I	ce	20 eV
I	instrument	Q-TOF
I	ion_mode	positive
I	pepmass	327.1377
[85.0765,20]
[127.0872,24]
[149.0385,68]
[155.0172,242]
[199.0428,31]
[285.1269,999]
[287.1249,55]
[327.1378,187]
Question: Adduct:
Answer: [M+H]+
Question: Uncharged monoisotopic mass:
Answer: 326.1300
Question: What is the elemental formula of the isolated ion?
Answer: C15H23N2O4S+
Question: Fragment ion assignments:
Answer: 285.1269 C13H21N2O3S+, 199.0428 C9H11O3S+, 155.0172 C7H7O2S+
Question: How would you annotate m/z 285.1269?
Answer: C13H21N2O3S+
Question: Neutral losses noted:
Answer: C2H2O (ketene) to 285.1269
Question: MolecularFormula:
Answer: C15H22N2O4S
Question: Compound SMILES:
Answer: N1(C(C)=O)CCN(S(=O)(=O)c2cc(C)ccc2OCC)CC1
